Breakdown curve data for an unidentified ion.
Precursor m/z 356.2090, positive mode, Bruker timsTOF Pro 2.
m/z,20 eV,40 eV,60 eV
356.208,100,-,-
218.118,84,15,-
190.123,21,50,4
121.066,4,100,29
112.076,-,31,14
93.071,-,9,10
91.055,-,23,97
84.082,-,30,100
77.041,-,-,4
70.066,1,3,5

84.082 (C5H10N+) becomes the base peak at high energy, while 356.208 (C19H26N5O2+) holds that role at low energy.
1. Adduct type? [M+H]+
2. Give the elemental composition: C19H25N5O2
3. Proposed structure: O=C(COc1ccccc1CNC1CCc2ncnn2C1)N1CCCC1
